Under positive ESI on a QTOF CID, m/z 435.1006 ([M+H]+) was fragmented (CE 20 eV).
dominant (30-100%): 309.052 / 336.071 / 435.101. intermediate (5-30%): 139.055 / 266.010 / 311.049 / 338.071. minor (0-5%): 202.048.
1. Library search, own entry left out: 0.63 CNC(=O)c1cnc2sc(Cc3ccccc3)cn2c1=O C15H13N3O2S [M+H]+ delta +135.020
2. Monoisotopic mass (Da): 434.0923
3. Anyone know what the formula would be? C18H18F4N2O4S
4. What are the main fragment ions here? 336.071 C16H15FNO4S+, 311.049 C16H11N2O3S+, 309.052 C11H12F3N2O3S+
5. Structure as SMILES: COc1ccc(CN(C)S(=O)(=O)c2ccc(C(=O)NCC(F)(F)F)cc2)cc1F
